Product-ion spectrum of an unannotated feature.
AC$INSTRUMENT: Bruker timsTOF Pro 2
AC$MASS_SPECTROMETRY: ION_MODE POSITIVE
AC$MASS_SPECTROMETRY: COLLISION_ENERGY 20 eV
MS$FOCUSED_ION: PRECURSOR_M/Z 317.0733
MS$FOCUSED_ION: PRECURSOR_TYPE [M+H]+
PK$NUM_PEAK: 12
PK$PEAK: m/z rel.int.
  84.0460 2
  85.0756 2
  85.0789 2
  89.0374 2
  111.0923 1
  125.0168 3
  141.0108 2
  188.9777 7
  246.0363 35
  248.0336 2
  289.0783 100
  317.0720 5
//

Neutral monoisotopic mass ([M+H]+): 317.0733 - 1.0073 = 316.0660 Da
Taking C13H17ClN2O3S from the 80 candidates at 10 ppm (+3.7 ppm error, RDBE 6).
Formulas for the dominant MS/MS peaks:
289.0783 C12H18ClN2O2S+, loss of carbon monoxide (CO)
246.0363 C10H13ClNO2S+, loss of C3H5NO
188.9777 C7H6ClO2S+, loss of C6H12N2O
Fragment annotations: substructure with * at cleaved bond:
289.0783 *NCCCN(C(*)C)S(=O)(=O)c1c(C)cccc1Cl
188.9777 *S(=O)(=O)c1c(C)cccc1Cl
Our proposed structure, Cc1cccc(Cl)c1S(=O)(=O)N1CCCNC(=O)C1C, matches the formula C13H17ClN2O3S.
